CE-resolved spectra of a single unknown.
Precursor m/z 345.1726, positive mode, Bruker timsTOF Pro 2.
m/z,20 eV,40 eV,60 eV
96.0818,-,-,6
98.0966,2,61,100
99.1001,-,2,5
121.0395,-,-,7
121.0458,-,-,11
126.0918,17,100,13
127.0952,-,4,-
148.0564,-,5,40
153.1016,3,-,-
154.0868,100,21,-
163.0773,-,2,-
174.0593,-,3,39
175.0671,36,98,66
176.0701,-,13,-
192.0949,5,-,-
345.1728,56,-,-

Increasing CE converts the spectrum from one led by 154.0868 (C8H12NO2+) to one led by 98.0966 (C6H12N+).
Adduct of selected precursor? [M+H]+
Fragment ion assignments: 175.0671 C10H8FN2+; 174.0593 C10H7FN2+; 154.0868 C8H12NO2+; 148.0564 C9H7FN+; 126.0918 C7H12NO+; 98.0966 C6H12N+
Assigned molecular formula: C18H21FN4O2
Chemical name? N-[(4-fluorophenyl)(1H-imidazol-2-yl)methyl]-2-(2-oxoazepan-1-yl)acetamide
Suggested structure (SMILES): O=C(CN1CCCCCC1=O)NC(c1ccc(F)cc1)c1ncc[nH]1
